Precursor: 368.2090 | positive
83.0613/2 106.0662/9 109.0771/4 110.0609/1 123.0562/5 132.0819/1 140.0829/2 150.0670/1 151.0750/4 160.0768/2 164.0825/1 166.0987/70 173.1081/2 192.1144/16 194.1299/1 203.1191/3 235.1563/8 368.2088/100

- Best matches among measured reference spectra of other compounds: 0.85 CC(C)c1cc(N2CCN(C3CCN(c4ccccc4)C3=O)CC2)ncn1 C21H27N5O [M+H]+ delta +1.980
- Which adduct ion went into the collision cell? [M+H]+
- Elemental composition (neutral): C20H25N5O2
- Molecular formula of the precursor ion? C20H26N5O2+
- Assign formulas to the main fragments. 235.1563 C12H19N4O+, 192.1144 C10H14N3O+, 166.0987 C8H12N3O+, 123.0562 C6H7N2O+, 109.0771 C6H9N2+, 106.0662 C7H8N+
- 2D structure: C1CC(N2CCN(c3nc(C)cc(OC)n3)CC2)C(=O)N1c1ccccc1
- Which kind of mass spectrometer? Bruker timsTOF Pro 2
- Collision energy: 20/40/60 eV combined
- CCS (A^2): 183.9
